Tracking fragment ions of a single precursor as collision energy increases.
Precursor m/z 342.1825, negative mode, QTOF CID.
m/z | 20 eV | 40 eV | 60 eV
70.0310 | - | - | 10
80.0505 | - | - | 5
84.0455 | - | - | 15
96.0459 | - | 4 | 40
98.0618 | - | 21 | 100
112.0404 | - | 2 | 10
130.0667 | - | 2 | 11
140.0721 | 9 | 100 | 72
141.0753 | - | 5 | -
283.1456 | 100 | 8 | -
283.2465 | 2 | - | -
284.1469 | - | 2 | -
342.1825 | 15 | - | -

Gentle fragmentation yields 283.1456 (C17H19N2O2-) as the main ion, while stronger fragmentation makes 98.0618 (C5H8NO-) the main ion.
adduct: [M-H]-
fragments: 283.1456 C17H19N2O2-; 140.0721 C7H10NO2-; 130.0667 C9H8N-; 98.0618 C5H8NO-; 96.0459 C5H6NO-; 84.0455 C4H6NO-; 70.0310 C3H4NO-
formula: C19H25N3O3
smiles: Cc1cccc2c(CCC(=O)N3CCCC(O)(CC(N)=O)C3)c[nH]c12
